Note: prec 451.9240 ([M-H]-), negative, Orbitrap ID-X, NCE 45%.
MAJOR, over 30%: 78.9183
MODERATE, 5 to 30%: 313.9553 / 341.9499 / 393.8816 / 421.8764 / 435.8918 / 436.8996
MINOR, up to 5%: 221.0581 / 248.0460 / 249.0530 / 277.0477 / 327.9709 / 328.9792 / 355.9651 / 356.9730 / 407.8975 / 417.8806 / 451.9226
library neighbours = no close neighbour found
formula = C16H13Br2N3O3
diagnostic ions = 78.9183 = bromide
class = Diazanaphthalenes / Benzodiazines
name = WHI-P97
smiles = COc1cc2ncnc(Nc3cc(Br)c(O)c(Br)c3)c2cc1OC
